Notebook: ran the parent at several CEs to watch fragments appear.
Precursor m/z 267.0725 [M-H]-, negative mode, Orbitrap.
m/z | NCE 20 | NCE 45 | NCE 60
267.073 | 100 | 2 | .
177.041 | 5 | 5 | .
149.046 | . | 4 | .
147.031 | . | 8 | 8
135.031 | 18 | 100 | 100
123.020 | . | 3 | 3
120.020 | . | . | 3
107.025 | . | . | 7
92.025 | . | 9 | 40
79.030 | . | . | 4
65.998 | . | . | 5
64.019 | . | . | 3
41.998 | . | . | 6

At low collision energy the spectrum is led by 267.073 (C10H11N4O5-); at high energy, 135.031 (C5H3N4O-) takes over.
Determine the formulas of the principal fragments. 135.031 C5H3N4O-. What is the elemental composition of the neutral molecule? C10H12N4O5. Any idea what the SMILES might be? OCC1OC(n2ncc3c(O)ncnc32)C(O)C1O. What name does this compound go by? (2R,3S,4R,5R)-2-(hydroxymethyl)-5-(4-hydroxypyrazolo[3,4-d]pyrimidin-1-yl)oxolane-3,4-diol.
